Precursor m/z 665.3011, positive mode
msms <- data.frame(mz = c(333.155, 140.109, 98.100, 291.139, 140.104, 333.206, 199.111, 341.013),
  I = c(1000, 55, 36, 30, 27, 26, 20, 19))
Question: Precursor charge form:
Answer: [2M+H]+
Question: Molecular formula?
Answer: C14H19F3N4O2
Question: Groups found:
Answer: amide, pyrazole, trifluoromethyl
Question: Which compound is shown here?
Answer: N-(1-acetylazepan-4-yl)-1-methyl-5-(trifluoromethyl)-1H-pyrazole-3-carboxamide
Question: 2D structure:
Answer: CC(=O)N1CCCC(NC(=O)c2cc(C(F)(F)F)n(C)n2)CC1
Question: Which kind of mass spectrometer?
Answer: Bruker timsTOF Pro 2
Question: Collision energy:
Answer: 40 eV
Question: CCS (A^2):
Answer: 237.4
